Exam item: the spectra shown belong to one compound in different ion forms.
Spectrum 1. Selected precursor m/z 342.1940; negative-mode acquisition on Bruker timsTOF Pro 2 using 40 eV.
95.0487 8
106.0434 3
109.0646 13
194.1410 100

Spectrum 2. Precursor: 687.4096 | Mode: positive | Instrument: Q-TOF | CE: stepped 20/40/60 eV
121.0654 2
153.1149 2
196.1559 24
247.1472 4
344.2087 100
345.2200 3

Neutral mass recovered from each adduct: 343.2013 from 342.1940 as [M-H]-; 343.2012 from 687.4096 as [2M+H]+.
Formula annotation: C18H25N5O2. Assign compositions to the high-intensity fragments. from the [2M+H]+ precursor, 344.2087 C18H26N5O2+, 196.1559 C9H18N5+. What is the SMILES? CCc1nc(CN2CCN(C(=O)Cc3ccc(OC)cc3)CC2)n[nH]1.
